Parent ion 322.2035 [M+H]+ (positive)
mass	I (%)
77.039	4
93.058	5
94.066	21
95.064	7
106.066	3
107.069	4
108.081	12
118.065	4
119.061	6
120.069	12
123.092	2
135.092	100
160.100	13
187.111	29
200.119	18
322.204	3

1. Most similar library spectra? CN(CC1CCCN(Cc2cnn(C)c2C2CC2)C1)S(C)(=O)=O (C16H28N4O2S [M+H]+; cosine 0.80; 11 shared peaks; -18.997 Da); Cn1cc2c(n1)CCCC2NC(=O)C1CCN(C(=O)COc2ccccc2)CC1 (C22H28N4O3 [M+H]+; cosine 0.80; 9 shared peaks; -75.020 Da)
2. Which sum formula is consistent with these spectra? C19H23N5
3. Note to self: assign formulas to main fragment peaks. 200.119 C12H14N3+; 187.111 C11H13N3+; 135.092 C8H11N2+; 120.069 C7H8N2+; 119.061 C7H7N2+; 108.081 C7H10N+; 94.066 C6H8N+; 93.058 C6H7N+
4. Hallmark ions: 77.039 = phenyl
5. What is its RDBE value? 11
6. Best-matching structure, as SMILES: Cc1nc(-c2cccc(NCc3cn(C)nc3C3CC3)c2)[nH]c1C
7. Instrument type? Bruker timsTOF Pro 2
8. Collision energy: 40 eV
9. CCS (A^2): 176.9
